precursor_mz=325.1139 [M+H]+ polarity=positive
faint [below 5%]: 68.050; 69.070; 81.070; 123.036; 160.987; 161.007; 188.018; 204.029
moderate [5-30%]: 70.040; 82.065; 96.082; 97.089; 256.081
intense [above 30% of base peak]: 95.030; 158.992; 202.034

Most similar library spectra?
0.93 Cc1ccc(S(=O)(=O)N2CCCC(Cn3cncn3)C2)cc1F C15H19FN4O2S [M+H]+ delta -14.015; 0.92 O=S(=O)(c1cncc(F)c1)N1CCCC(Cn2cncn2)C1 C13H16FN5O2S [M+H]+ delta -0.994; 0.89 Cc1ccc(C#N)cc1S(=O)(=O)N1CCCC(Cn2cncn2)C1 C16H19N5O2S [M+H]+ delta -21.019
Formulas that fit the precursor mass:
C14H17FN4O2S (+3.1 ppm), C11H16ClF3N6 (-3.3 ppm), C8H19F3N4O4S (-4.0 ppm), C11H18F6N2S (-8.8 ppm), C12H25N2O2PS2 (-8.9 ppm); 63 CHNOPSFCl formulas within 10 ppm
Which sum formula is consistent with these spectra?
C14H17FN4O2S
Note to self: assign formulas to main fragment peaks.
202.034 C8H9FNO2S+; 158.992 C6H4FO2S+; 95.030 C6H4F+
Exam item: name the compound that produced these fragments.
1-(3-fluorobenzenesulfonyl)-3-[(1H-1,2,4-triazol-1-yl)methyl]piperidine
Which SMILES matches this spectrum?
C(C1CCCN(S(=O)(=O)c2cccc(F)c2)C1)n1cncn1
MS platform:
Bruker timsTOF Pro 2
Which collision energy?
40 eV
Collision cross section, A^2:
170.6
